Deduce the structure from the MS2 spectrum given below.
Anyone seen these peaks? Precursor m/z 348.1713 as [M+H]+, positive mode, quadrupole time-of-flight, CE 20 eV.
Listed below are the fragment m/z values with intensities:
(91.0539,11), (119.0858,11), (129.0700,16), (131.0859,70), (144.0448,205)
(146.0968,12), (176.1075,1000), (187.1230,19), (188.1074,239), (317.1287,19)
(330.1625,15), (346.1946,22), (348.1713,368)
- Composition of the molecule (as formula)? C21H21N3O2
- Substructures: amide; lactam; nitrile; benzene ring
- Please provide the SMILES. N#Cc1cc(C(=O)NCC2CC(=O)N(C)C2c2ccccc2)ccc1C
